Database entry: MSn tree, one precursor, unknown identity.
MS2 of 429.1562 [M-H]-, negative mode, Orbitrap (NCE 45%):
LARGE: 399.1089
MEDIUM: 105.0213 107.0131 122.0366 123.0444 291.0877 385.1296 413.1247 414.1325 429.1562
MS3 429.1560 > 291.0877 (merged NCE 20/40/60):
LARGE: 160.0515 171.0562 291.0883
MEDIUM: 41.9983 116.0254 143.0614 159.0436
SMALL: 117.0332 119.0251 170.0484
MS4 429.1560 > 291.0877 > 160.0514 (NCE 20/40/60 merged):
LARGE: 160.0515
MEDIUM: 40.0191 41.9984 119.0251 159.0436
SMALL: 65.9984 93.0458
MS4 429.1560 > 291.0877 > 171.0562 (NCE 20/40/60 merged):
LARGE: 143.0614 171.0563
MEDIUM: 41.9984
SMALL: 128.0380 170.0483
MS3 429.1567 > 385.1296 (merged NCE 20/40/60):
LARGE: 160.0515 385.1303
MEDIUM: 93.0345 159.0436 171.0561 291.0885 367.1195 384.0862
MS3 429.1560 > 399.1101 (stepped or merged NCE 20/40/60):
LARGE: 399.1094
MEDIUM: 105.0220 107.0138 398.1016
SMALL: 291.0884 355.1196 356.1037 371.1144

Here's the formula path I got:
C24H21N4O4- -(C8H10O2)-> C16H11N4O2- -(C8H5NO)-> C8H6N3O-
C24H21N4O4- -(C2H4O)-> C22H17N4O3-
C24H21N4O4- -(C2H6)-> C22H15N4O4-
1. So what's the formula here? C24H22N4O4
2. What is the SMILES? COc1ccc(C(=O)Nc2ccc(-n3c(C)nc4ncccc4c3=O)cc2C)cc1OC
